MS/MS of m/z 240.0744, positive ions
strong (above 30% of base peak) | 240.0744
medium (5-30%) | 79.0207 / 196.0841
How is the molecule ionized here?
[M+Na]+
Formulas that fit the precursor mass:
C11H11N3O2 (+0.2 ppm), C8H15ClF3N (+3.1 ppm), C6H14F3N3S (-4.0 ppm), C6H12ClN7 (+4.2 ppm)
Which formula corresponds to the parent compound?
C11H11N3O2
Structural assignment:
Cc1ccc(-n2nnc(C(=O)O)c2C)cc1
Instrument:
Orbitrap ID-X
Energy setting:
NCE 15
